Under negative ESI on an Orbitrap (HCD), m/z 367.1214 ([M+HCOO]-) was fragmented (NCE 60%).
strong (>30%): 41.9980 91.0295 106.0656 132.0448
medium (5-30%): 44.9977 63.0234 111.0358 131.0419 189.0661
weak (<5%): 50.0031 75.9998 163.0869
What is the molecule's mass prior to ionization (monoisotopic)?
322.1241
Ion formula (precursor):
C16H17F2N4O4-
Loss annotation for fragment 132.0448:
C8H11F2N3O3
What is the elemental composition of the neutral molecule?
C15H16F2N4O2
How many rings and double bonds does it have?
9
Does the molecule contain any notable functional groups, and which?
amide, benzene ring, pyrazole
Structure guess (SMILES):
CNC(=O)c1ccc(C)c(NC(=O)c2cn(C)nc2C(F)F)c1
